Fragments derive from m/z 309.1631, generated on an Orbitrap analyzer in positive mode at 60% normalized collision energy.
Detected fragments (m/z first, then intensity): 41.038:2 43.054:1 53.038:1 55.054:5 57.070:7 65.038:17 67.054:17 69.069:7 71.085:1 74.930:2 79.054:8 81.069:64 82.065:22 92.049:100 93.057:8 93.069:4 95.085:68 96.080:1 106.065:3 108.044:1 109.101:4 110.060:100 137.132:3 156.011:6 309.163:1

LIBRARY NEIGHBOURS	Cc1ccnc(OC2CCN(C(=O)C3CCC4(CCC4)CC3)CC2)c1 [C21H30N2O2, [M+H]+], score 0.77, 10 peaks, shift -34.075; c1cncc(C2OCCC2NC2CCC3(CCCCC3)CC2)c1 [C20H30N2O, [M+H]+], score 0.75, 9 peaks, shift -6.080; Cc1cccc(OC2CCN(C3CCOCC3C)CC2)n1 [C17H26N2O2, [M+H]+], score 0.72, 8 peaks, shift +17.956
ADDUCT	[M+H]+
FORMULA	C16H24N2O2S
DIAGNOSTIC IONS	57.070 = butyl cation
RDBE	6
CLASS	Benzenoids > Benzene and substituted derivatives > Benzenesulfonamides
NAME	3-[(1,3,3-trimethyl-6-azabicyclo[3.2.1]oct-6-yl)sulfonyl]phenylamine
SMILES	CC1(C)CC2CC(C)(CN2S(=O)(=O)c2cccc(N)c2)C1
